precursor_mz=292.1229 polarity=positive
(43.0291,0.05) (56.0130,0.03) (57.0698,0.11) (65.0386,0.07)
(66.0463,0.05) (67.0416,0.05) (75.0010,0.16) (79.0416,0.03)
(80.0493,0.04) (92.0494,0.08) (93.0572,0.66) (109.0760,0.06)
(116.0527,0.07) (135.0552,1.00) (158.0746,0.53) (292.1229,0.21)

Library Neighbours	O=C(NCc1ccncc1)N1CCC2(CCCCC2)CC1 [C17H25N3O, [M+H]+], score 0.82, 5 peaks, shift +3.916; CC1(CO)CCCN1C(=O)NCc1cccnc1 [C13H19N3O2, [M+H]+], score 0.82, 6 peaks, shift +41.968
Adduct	[M+H]+
Formula	C13H17N5OS
Fragments	158.0746 C6H12N3S+; 135.0552 C7H7N2O+; 109.0760 C6H9N2+; 93.0572 C6H7N+; 92.0494 C6H6N+; 80.0493 C5H6N+; 57.0698 C4H9+; 43.0291 CH3N2+
Diagnostic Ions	57.0698 = butyl cation
Rdbe	8
Smiles	N(Cc1cccnc1)C(=O)Nc1nc(C(C)(C)C)ns1
Instrument	Orbitrap ID-X, MSn scans merged into one pseudo-MS2
Collision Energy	NCE 15/20/30/40/60 merged
